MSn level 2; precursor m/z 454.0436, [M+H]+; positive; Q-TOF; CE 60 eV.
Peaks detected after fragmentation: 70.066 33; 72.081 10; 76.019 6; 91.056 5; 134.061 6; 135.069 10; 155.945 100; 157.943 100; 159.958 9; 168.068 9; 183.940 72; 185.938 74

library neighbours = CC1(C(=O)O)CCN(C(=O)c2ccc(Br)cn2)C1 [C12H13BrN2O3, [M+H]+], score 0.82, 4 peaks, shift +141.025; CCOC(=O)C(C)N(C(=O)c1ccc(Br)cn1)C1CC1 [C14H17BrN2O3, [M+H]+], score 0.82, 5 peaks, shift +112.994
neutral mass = 453.0358
formula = C18H20BrN3O4S
smiles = CCOc1ccc(NC(=O)c2cncc(Br)c2)cc1S(=O)(=O)N1CCCC1
